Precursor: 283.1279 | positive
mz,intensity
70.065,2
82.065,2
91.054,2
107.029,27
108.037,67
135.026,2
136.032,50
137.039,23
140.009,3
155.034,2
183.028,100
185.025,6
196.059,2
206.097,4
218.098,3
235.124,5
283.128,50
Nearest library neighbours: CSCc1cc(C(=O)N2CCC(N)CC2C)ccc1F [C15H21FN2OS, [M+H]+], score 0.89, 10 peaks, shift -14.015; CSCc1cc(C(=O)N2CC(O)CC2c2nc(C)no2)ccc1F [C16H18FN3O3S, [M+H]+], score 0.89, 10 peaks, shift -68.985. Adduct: [M+H]+. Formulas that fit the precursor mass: C14H19FN2OS (+1.5 ppm), C17H18N2S (+5.5 ppm), C7H16F2N8S (+6.9 ppm), C14H16F2N2O2 (+9.4 ppm); 25 CHNOPSFCl formulas within 10 ppm. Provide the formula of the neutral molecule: C14H19FN2OS. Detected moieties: amide; primary amine; thioether; benzene ring; pyrrolidine; aryl fluoride. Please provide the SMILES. CSCc1cc(C(=O)N2CCC(CN)C2)ccc1F. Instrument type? Bruker timsTOF Pro 2. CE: 20/40/60 eV combined. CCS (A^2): 170.8.
